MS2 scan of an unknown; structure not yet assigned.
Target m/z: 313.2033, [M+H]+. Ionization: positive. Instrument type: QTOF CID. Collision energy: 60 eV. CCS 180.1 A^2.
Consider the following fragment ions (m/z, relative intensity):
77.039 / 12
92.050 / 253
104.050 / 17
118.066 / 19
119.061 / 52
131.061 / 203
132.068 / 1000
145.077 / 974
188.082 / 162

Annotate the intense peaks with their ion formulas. 145.077 C9H9N2+; 132.068 C8H8N2+; 92.050 C6H6N+. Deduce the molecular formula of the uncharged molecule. C18H24N4O. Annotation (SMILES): O=C(NCCc1nc2ccccc2[nH]1)N(CC1CC1)CC1CC1.
